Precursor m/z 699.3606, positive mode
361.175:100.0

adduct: [2M+Na]+
neutral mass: 338.1855
formula: C18H22N6O
instrument: Bruker timsTOF Pro 2
collision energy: 20 eV
ccs: 278.3
